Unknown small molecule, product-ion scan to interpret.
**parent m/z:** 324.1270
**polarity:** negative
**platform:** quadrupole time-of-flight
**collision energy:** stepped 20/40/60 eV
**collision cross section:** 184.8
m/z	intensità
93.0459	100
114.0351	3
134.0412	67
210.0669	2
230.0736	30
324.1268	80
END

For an [M-H]- ion, the uncharged species has mass 324.1270 + 1.0073 = 325.1343 Da.
Mass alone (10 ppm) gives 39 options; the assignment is C17H16FN5O, error +1.2 ppm, RDBE 12.
Working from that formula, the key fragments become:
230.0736 C12H9FN3O-, loss of C5H6N2
93.0459 C5H5N2-, loss of C12H10FN3O
Q: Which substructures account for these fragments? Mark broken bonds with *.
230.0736 *C(=O)NCCc1ccn(-c2ccc(F)cc2)n1
93.0459 *c1ccnnc1C
The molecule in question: N-{2-[1-(4-fluorophenyl)-1H-pyrazol-3-yl]ethyl}-3-methylpyridazine-4-carboxamide (C17H16FN5O), SMILES Cc1nnccc1C(=O)NCCc1ccn(-c2ccc(F)cc2)n1.
